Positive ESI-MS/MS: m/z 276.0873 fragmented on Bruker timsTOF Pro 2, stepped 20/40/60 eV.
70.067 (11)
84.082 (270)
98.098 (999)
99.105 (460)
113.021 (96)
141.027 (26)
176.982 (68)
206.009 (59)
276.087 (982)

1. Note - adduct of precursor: [M+H]+
2. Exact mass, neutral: 275.0792
3. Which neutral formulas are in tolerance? C15H9N5O (-2.5 ppm), C12H15F2NO2S (+3.2 ppm), C12H10FN5O2 (-6.6 ppm), C6H18ClN5O3S (-6.8 ppm), C15H14FNOS (+7.3 ppm); 27 CHNOPSFCl formulas within 10 ppm
4. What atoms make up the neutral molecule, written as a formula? C12H15F2NO2S
5. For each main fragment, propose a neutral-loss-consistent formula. 99.105 C6H13N+; 98.098 C6H12N+; 84.082 C5H10N+
6. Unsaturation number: 5
7. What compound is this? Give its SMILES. CC1CCN(S(=O)(=O)c2ccc(F)c(F)c2)CC1
